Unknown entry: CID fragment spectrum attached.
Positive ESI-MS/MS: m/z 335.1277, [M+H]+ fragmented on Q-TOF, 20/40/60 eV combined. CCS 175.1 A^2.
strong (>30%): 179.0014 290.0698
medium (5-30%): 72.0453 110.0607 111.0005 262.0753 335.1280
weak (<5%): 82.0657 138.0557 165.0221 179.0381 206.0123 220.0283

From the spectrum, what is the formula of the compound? C16H19ClN4O2
Putative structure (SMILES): CN(C)C(=O)N1CCC(c2nc(-c3cccc(Cl)c3)no2)CC1
